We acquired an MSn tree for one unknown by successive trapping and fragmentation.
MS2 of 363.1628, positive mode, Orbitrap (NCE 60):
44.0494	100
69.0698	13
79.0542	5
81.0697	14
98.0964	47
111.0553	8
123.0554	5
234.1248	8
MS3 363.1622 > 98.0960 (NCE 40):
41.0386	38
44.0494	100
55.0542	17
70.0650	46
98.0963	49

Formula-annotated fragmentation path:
C18H21F2N4O2+ -(C12H9F2N3O2)-> C6H12N+
Adduct	[M+H]+
Formula	C18H20F2N4O2
Smiles	Cc1cnc(OCC2CCCN(C(=O)Nc3c(F)cccc3F)C2)nc1
